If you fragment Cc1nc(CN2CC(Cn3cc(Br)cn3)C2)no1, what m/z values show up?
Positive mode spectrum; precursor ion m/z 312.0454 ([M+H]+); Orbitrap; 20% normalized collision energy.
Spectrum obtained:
- 30-100%: 228.0131 312.0454
- 5-30%: 124.0868 126.0660 270.0349 283.0188
- 0-5%: 110.0712 213.9974 241.0084
